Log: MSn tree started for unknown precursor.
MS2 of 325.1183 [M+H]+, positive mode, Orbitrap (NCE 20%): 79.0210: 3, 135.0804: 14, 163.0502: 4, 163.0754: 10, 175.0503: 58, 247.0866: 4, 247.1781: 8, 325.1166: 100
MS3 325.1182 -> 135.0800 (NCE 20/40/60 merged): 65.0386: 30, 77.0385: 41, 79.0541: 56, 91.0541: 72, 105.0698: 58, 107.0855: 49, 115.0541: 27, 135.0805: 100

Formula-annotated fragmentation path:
C18H17N2O4+ -(C9H6N2O3)-> C9H11O+
What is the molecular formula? C18H16N2O4. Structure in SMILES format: Cc1cc(C)cc(OCC(=O)NN2C(=O)c3ccccc3C2=O)c1.
